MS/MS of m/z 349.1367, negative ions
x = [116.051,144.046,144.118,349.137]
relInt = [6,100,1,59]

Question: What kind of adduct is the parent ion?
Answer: [M-H]-
Question: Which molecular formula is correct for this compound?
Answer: C21H19FN2O2
Question: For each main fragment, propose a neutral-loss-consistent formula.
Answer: 144.046 C9H6NO-, 116.051 C8H6N-
Question: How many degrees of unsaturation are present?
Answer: 13
Question: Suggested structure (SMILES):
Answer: c1cc(C2CCC(NC(=O)c3cc4ccccc4c(=O)[nH]3)C2)ccc1F
Question: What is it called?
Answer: N-[3-(4-fluorophenyl)cyclopentyl]-1-oxo-1,2-dihydroisoquinoline-3-carboxamide
Question: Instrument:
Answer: Bruker timsTOF Pro 2
Question: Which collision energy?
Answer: stepped 20/40/60 eV
Question: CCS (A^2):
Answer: 186.3
